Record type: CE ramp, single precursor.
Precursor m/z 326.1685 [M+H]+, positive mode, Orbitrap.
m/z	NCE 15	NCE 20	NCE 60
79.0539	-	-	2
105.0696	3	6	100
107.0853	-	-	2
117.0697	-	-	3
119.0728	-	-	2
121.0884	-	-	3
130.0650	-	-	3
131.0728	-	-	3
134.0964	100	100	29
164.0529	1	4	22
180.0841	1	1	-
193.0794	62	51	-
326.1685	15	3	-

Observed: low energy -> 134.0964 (C9H12N+) base peak; high energy -> 105.0696 (C8H9+) base peak.
Formula:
C19H23N3S
Candidate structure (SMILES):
Cc1cccc(N2CN(CCc3ccccc3)CNC2=S)c1C
